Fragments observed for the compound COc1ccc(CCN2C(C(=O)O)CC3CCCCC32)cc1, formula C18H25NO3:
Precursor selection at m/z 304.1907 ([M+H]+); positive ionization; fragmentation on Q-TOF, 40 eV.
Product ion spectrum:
mz[135.0812]=1.000 = C9H11O+
mz[105.0705]=0.333 = C8H9+
mz[103.0549]=0.080 = C8H7+
mz[120.0577]=0.064 = C8H8O+
mz[79.0548]=0.063 = C6H7+
mz[77.0393]=0.038 = C6H5+
